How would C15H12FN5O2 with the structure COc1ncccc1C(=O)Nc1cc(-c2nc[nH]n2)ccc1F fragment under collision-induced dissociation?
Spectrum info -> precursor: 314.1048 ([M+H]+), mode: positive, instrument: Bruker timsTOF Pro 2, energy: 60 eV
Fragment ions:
78.0349/100
80.0503/25
93.0215/5
94.0298/4
106.0294/11
108.0255/3 C6H3FN+
108.0449/22 C6H6NO+
122.0239/3 C6H4NO2+
136.0404/47 C7H6NO2+
179.0617/2
198.0604/3 C12H7FN2+
CCS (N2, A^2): 175.5
